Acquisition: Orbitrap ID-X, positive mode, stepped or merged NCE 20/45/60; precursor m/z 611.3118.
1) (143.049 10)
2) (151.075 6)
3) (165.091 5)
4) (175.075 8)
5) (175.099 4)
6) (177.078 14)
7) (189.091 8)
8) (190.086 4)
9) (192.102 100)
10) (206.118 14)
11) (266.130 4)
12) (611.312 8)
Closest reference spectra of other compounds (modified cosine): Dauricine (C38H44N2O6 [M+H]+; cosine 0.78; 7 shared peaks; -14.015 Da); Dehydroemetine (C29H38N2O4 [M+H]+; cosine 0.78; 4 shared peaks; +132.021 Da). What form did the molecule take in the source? [M+H]+. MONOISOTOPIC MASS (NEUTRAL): 610.3043. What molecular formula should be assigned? C37H42N2O6. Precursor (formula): C37H43N2O6+. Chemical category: Isoquinolines and derivatives / Benzylisoquinolines. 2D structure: COc1cc2c(cc1O)C(Cc1ccc(O)c(Oc3ccc(CC4c5cc(OC)c(OC)cc5CCN4C)cc3)c1)N(C)CC2. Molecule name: Daurisoline. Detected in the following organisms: Menispermum dauricum, Huberantha nitidissima.
